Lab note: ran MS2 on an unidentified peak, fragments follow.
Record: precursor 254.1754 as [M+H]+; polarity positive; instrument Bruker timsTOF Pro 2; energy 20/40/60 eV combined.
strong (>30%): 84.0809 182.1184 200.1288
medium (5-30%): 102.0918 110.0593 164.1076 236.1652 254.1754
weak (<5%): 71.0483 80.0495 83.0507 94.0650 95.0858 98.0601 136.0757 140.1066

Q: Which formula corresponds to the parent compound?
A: C14H23NO3
Q: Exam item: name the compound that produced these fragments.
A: 1-[3-(cyclopropylmethoxy)piperidine-1-carbonyl]cyclobutan-1-ol
Q: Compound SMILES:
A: O=C(N1CCCC(OCC2CC2)C1)C1(O)CCC1
